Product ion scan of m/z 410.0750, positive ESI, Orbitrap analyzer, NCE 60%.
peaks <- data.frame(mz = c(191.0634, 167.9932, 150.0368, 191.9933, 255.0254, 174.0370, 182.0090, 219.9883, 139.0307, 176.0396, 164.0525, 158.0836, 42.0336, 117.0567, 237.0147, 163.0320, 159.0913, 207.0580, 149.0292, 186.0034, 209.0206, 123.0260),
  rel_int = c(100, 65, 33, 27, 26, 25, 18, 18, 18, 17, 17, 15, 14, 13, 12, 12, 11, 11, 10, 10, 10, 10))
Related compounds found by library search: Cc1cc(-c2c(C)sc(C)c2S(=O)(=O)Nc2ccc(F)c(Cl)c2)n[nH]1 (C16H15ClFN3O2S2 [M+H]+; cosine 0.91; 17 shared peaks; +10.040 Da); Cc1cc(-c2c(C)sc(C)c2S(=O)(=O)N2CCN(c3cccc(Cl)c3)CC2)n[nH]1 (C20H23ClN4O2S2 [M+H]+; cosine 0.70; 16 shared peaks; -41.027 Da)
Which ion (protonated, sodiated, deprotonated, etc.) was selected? [M+H]+
Determine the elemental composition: C18H20ClN3O2S2
Looking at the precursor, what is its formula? C18H21ClN3O2S2+
What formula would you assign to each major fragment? 255.0254 C10H11N2O2S2+; 191.0634 C10H11N2S+; 174.0370 C10H8NS+; 167.9932 C7H6NS2+; 139.0307 C8H8Cl+
Structure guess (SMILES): Cc1cc(-c2c(C)sc(C)c2S(=O)(=O)NCCc2ccc(Cl)cc2)n[nH]1
Assigned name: N-[2-(4-CHLOROPHENYL)ETHYL]-2,5-DIMETHYL-4-(3-METHYL-1H-PYRAZOL-5-YL)THIOPHENE-3-SULFONAMIDE
